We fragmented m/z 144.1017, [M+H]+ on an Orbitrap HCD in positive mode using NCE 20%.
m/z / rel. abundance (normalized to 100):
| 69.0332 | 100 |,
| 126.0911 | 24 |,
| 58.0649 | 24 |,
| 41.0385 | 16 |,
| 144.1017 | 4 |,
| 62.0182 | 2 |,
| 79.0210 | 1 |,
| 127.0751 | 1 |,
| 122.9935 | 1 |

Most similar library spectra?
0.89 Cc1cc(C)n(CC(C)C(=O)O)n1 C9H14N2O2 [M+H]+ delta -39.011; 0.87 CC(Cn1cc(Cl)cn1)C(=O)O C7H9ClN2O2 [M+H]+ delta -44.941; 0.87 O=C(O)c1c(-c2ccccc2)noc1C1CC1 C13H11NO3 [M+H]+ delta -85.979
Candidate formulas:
C7H13NO2 (-1.4 ppm)
MolecularFormula:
C7H13NO2
Top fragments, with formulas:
126.0911 C7H12NO+, 69.0332 C4H5O+, 58.0649 C3H8N+, 41.0385 C3H5+
